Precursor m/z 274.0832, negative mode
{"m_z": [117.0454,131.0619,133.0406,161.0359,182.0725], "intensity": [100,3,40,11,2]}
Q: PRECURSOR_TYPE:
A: [M-H]-
Q: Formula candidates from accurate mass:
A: C13H13N3O4 (-0.5 ppm), C6H19ClN5O3P (-3.4 ppm), C7H19Cl2N5O2 (-4.0 ppm), C14H14FN3S (+4.5 ppm), C11H12F3N3O2 (+8.4 ppm); 27 CHNOPSFCl formulas within 10 ppm
Q: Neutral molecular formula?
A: C13H13N3O4
Q: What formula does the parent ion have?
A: C13H12N3O4-
Q: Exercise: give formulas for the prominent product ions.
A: 161.0359 C8H5N2O2-, 133.0406 C7H5N2O-, 117.0454 C7H5N2-
Q: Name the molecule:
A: 4-(5-cyano-6-methylpyridine-2-carbonyl)morpholine-3-carboxylic acid
Q: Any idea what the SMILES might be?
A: c1(C#N)ccc(C(=O)N2CCOCC2C(=O)O)nc1C
Q: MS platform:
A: Bruker timsTOF Pro 2
Q: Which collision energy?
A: 40 eV
Q: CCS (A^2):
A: 175.0
